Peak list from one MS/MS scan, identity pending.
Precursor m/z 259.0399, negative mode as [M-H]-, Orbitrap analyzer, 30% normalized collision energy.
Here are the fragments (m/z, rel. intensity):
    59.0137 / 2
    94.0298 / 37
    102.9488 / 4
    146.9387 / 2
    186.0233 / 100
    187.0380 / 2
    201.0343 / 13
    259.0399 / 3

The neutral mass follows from [M-H]- as 259.0399 + 1.0073 = 260.0472 Da.
Q: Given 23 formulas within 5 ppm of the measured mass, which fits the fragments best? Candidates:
C7H6F2N6O3 +0.9 ppm, 95%
C9H12N2O5S +1.9 ppm, 95%
C7H14F2N2O2S2 +2.7 ppm, 73%
C11H9N4O2P +3.3 ppm, 95%
In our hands C9H12N2O5S and C7H6F2N6O3 covered the product ions equally; we went with C9H12N2O5S (+1.9 ppm, RDBE 5).
Assigned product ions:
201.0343 C7H9N2O3S-, loss of C2H2O2
186.0233 C7H8NO3S-, loss of C2H3NO2
94.0298 C5H4NO-, loss of C4H7NO4S
These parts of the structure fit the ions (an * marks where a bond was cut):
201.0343 *NS(=O)(=O)c1ccc(OCC)nc1
186.0233 *S(=O)(=O)c1ccc(OCC)nc1
94.0298 *Oc1ccc(*)cn1
Verdict: CCOc1ccc(S(=O)(=O)NCC(=O)O)cn1 (formula C9H12N2O5S).
